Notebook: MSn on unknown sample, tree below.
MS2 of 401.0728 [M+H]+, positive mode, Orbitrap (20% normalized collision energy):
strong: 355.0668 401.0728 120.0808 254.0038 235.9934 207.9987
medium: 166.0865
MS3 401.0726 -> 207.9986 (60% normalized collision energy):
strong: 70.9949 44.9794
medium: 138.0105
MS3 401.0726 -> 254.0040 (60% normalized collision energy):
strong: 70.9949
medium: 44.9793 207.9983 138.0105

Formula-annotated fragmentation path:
C20H18ClN2O3S+ -(C10H11NO3)-> C10H7ClNS+
{"formula": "C20H17ClN2O3S", "smiles": "s1cc(CC(=O)NC(Cc2ccccc2)C(=O)O)nc1-c1ccc(Cl)cc1"}
